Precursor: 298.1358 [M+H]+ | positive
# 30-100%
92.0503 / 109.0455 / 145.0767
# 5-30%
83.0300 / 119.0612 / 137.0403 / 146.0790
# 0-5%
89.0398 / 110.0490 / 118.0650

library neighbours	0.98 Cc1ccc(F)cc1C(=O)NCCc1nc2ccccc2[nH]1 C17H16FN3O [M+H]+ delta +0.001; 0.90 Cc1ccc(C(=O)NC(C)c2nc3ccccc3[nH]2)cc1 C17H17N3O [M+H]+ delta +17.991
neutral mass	297.1277
formula	C17H16FN3O
diagnostic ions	109.0455 = fluorobenzyl
groups	amide, benzene ring, imidazole, aryl fluoride
smiles	Cc1ccc(C(=O)NCCc2nc3ccccc3[nH]2)cc1F
instrument	Bruker timsTOF Pro 2
collision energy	60 eV
ccs	172.9
